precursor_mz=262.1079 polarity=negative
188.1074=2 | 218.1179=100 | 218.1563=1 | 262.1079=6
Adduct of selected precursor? [M-H]-
exact_mass_neutral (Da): 263.1158
Assigned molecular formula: C14H17NO4
Elemental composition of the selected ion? C14H16NO4-
What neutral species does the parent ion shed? CO2 (carbon dioxide) to 218.1179
Propose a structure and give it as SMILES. CC1(C)OCCC1NC(=O)c1ccc(C(=O)O)cc1
Instrument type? Orbitrap ID-X
Energy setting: NCE 30%
